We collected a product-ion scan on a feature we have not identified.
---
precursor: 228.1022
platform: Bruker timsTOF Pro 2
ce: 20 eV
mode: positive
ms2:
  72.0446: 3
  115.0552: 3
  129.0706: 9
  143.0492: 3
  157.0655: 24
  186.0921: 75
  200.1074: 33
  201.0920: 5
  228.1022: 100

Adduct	[M+H-CH3OH]+
Neutral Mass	259.1208
Fragments	201.0920 C13H13O2+, 200.1074 C13H14NO+, 186.0921 C12H12NO+, 157.0655 C11H9O+, 129.0706 C10H9+
Formula	C15H17NO3
Smiles	COCCN1C(=O)CC2(CCc3ccccc32)C1=O
